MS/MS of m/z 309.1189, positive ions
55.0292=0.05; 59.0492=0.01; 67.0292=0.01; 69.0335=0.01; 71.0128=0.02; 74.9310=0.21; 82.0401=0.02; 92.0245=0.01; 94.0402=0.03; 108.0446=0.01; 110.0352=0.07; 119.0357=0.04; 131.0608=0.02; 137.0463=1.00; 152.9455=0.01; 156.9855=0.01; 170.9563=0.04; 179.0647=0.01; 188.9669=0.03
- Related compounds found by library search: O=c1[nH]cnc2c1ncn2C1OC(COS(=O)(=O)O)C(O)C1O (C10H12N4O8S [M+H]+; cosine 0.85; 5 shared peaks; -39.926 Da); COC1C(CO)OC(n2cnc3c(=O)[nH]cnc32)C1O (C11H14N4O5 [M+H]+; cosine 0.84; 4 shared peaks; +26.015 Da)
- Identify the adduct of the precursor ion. [M+H]+
- Identify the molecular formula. C13H16N4O5
- Which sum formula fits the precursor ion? C13H17N4O5+
- Sum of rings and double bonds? 8
- Assigned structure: CC1(C)OC2C(CO)OC(n3cnc4c(=O)nc[nH]c43)C2O1
- Compound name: 2',3'-O-Isopropylideneinosine
- Instrument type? Orbitrap ID-X
- Which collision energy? NCE 60
